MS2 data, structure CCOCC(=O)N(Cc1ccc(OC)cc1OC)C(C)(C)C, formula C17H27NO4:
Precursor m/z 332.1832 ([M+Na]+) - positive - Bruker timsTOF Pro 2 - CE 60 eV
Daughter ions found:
Major (> 30 %): 91.055 [C7H7+] 121.065 [C8H9O+]. Moderate (5–30 %): 77.039 [C6H5+] 78.046 [C6H6+] 106.041 [C7H6O+] 151.075 [C9H11O2+]. Minor (≤ 5 %): 103.055 [C8H7+] 105.032 [C7H5O+].
CCS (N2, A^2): 190.5
